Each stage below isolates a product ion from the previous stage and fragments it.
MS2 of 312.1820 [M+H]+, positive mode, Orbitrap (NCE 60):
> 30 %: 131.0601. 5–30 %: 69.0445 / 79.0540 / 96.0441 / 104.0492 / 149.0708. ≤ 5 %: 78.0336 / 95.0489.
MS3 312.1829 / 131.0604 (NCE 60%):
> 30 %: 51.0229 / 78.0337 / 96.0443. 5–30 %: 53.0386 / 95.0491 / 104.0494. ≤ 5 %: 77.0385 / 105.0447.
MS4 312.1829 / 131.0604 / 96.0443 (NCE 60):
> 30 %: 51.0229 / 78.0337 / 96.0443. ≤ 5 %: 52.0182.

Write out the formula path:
C17H22N5O+, minus C9H15N3O gives C8H7N2+
- Proposed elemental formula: C17H21N5O
- Putative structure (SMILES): c1(CNC2CC(Cn3cccn3)CC2O)cc2ccccn2n1
